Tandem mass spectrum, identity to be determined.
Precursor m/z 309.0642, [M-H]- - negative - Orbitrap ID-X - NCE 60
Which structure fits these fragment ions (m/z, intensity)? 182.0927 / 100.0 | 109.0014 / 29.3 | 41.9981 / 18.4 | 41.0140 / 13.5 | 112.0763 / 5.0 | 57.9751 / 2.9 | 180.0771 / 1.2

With [M-H]- as the ion type, we get M = 309.0642 + 1.0073 = 310.0715.
Taking C10H13F3N4O2S from the 35 candidates at 5 ppm (+1.1 ppm error, RDBE 5).
Subformula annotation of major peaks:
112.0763 C6H10NO-, loss of C4H2F3N3OS
41.9981 CNO-, loss of C9H12F3N3OS; cyanate
41.0140 CHN2-, loss of C9H11F3N2O2S
Parts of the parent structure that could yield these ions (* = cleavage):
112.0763 *N1CCC(CO)CC1
Assigned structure O=C(Nc1nnc(C(F)(F)F)s1)N1CCC(CO)CC1; molecular formula C10H13F3N4O2S.
